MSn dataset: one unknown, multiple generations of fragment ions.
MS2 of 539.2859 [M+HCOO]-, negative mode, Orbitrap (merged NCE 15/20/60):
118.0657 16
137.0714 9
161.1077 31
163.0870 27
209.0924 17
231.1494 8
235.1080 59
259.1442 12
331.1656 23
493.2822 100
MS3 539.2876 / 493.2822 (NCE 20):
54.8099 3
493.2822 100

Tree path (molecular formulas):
C29H39N4O6-, minus CH2O2 gives C28H37N4O4-
FORMULA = C28H38N4O4
SMILES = CCOC(=O)c1c(C)[nH]c(C(=O)N2CCC(C(C)C(=O)N3CCN(c4ccccc4)CC3)CC2)c1C
